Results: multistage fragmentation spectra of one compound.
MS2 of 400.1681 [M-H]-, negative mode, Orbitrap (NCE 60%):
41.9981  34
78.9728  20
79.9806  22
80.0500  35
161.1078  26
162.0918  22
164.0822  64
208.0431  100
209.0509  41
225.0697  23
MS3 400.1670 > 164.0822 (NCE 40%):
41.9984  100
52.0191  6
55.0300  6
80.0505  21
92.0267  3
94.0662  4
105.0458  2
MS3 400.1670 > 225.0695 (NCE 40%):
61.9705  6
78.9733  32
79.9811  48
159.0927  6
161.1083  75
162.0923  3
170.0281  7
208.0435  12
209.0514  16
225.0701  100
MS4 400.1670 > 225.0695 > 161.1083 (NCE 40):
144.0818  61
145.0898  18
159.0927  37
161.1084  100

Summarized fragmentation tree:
C21H26N3O3S- -(C11H13NO)-> C10H13N2O2S- -(O2S)-> C10H13N2-
formula	C21H27N3O3S
smiles	CN(C)C(=O)c1cccc(CCNC2CCCc3ccc(S(N)(=O)=O)cc32)c1
